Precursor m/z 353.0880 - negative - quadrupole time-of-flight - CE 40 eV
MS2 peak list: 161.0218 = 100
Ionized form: [M+Cl]-. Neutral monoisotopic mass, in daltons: 318.1191. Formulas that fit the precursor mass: C11H22Cl2F2N4 (-1.1 ppm), C14H17F3N2O3 (-1.7 ppm), C9H23FN4O3S2 (-3.0 ppm), C14H20ClF5 (+3.9 ppm); 54 CHNOPSFCl formulas within 10 ppm. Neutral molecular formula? C14H17F3N2O3. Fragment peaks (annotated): 161.0218 C7H4F3O-. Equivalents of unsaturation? 6. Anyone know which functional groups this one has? amide, alcohol, secondary amine, benzene ring, pyrrolidine, trifluoromethyl. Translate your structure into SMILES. c1cc(OCCNC(=O)C2CC(O)CN2)ccc1C(F)(F)F.
